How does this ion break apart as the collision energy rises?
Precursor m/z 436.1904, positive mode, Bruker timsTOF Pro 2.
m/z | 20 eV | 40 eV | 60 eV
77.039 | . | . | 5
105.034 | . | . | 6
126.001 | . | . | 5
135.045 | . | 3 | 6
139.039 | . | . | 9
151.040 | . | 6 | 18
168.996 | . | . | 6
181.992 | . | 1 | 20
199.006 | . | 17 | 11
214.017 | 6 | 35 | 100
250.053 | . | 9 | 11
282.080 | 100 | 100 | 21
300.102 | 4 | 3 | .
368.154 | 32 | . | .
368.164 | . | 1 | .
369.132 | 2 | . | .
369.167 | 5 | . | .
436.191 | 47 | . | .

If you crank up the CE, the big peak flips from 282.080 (C13H16NO4S+) to 214.017 (C8H8NO4S+).
In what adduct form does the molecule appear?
[M+H]+
Fragmentation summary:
282.080 C13H16NO4S+, 250.053 C12H12NO3S+, 214.017 C8H8NO4S+, 199.006 C8H7O4S+, 181.992 C7H4NO3S+
Composition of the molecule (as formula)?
C21H29N3O5S
Best-matching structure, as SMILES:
COc1ccc(C(=O)N2CCN(C(=O)C3CC3)CC2)cc1S(=O)(=O)NC1CCCC1
State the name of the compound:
N-cyclopentyl-5-(4-cyclopropanecarbonylpiperazine-1-carbonyl)-2-methoxybenzene-1-sulfonamide
